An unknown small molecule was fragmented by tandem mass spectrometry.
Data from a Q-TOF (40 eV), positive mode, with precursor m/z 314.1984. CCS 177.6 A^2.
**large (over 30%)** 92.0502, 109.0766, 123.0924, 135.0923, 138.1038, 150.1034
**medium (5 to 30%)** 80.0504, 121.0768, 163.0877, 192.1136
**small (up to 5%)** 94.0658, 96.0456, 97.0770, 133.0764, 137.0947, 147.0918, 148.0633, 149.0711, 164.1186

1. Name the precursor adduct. [M+H]+
2. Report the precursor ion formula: C17H24N5O+
3. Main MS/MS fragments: 163.0877 C9H11N2O+; 150.1034 C8H12N3+; 138.1038 C7H12N3+; 135.0923 C8H11N2+; 123.0924 C7H11N2+; 121.0768 C7H9N2+; 109.0766 C6H9N2+; 92.0502 C6H6N+
4. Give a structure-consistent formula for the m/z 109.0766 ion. C6H9N2+
5. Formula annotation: C17H23N5O
6. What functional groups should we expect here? amide; secondary amine; pyridine; pyrrolidine; pyrazole
7. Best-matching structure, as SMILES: Cc1c(C2CNCC2C(=O)N(C)Cc2ccccn2)cnn1C
